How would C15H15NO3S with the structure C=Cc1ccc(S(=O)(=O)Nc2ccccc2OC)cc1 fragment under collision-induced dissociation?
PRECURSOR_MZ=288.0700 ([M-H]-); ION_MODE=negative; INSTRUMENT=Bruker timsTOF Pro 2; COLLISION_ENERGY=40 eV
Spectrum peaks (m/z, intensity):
167.017 100 C8H7O2S-
208.077 81
103.056 59 C8H7-
119.050 33
209.084 26
207.069 5
272.038 3 C14H10NO3S-
179.073 2
CCS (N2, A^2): 165.5
